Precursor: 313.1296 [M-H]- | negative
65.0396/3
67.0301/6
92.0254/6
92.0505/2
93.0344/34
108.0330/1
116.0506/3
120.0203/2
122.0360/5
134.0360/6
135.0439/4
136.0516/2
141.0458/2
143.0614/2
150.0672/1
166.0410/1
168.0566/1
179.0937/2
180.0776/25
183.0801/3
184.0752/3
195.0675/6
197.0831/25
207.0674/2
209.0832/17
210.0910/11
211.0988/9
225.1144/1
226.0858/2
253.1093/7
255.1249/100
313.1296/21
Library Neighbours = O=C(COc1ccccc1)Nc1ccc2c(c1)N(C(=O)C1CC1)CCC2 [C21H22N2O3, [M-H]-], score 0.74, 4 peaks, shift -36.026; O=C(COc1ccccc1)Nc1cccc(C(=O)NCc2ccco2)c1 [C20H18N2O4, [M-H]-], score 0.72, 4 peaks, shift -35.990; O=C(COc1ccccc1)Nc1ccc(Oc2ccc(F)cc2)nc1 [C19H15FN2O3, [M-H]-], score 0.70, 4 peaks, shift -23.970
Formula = C16H18N4O3
Smiles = O=C(COc1ccccc1)Nc1cnc(N2CCOCC2)nc1
Name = N-[2-(MORPHOLIN-4-YL)PYRIMIDIN-5-YL]-2-PHENOXYACETAMIDE
Instrument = Orbitrap ID-X, MSn scans merged into one pseudo-MS2
Collision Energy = merged NCE 20/30/40/60
